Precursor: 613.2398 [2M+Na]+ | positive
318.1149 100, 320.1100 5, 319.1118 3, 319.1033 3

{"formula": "C15H21NO3S", "instrument": "Bruker timsTOF Pro 2", "collision_energy": "20 eV", "ccs": "238.9"}
